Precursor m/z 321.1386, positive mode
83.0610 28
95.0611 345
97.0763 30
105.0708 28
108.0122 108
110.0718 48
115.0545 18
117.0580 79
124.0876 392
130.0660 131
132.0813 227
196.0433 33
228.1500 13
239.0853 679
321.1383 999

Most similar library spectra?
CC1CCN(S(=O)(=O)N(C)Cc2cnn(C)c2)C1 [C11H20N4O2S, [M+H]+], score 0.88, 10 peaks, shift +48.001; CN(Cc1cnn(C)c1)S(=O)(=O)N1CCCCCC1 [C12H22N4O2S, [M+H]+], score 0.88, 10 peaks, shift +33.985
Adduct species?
[M+H]+
Formula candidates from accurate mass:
C16H26Cl2O2 (+1.1 ppm), C15H20N4O2S (+2.0 ppm), C12H19ClF2N6 (-4.5 ppm), C7H16F4N8O2 (-6.0 ppm), C8H23ClFN6O2P (+6.4 ppm); 47 CHNOPSFCl formulas within 10 ppm
What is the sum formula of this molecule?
C15H20N4O2S
Groups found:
sulfonamide, benzene ring, pyrazole
Top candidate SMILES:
CN(Cc1cnn(C)c1)S(=O)(=O)N1CCc2ccccc2C1
What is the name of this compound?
N-methyl-N-[(1-methyl-1H-pyrazol-4-yl)methyl]-1,2,3,4-tetrahydroisoquinoline-2-sulfonamide
Which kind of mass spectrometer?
Bruker timsTOF Pro 2
CE:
stepped 20/40/60 eV
CCS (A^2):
177.7
